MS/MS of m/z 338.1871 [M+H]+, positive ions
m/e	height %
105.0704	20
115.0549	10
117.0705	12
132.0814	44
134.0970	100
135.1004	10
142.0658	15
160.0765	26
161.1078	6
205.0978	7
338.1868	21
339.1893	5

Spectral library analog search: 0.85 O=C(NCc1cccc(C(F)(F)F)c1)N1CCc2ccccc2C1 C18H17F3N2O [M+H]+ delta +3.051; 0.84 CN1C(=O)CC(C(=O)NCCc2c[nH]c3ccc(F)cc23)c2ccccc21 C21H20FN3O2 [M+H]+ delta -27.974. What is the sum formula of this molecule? C20H23N3O2. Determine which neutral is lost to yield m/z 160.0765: C10H14N2O. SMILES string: CNC(=O)c1cccc(CCNC(=O)N2CCc3ccccc3C2)c1. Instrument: Bruker timsTOF Pro 2. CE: stepped 20/40/60 eV. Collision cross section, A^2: 171.9.
